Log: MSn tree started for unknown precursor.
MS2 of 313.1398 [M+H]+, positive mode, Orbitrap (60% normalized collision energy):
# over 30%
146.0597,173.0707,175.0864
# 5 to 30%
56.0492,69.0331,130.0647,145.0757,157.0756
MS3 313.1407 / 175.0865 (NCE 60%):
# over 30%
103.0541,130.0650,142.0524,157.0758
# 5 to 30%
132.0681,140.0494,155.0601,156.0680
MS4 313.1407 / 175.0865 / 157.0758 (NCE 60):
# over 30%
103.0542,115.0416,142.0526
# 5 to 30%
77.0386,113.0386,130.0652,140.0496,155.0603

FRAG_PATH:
C15H17N6O2+, minus C5H6N4O gives C10H11N2O+, minus H2O gives C10H9N2+
1. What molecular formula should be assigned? C15H16N6O2
2. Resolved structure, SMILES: C(=O)(CCCn1cnnn1)Nc1ccc2c(C)cc(=O)[nH]c2c1
